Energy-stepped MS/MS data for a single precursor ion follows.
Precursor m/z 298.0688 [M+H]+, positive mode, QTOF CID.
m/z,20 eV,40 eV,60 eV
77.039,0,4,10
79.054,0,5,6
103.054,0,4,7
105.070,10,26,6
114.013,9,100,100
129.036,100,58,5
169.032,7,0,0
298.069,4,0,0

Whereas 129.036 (C6H9OS+) is the most intense fragment under gentle conditions, 114.013 (C3H4N3S+) prevails under harsh ones.
FORMULA: C12H15N3O2S2
SMILES: CSc1c[nH]nc1NS(=O)(=O)c1ccc(C)c(C)c1
